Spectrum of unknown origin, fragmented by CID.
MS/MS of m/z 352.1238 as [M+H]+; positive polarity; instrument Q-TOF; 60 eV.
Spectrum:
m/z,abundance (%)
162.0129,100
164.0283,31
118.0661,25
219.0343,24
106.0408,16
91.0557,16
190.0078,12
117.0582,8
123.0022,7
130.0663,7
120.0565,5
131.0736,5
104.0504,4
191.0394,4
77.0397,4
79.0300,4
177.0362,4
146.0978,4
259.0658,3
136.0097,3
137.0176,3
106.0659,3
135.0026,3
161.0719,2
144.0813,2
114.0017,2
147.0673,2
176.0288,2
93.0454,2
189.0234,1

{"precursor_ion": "C18H18N5OS+", "fragments": "219.0343 C9H7N4OS+, 164.0283 C7H6N3S+, 162.0129 C7H4N3S+, 118.0661 C8H8N+, 91.0557 C7H7+", "formula": "C18H17N5OS", "rdbe": "13", "groups": "amide; aniline nitrogen; benzene ring; pyrrolidine; thiazole; pyrimidine", "smiles": "O=C(c1cnc(-c2ncccn2)s1)N1CCC(Nc2ccccc2)C1"}
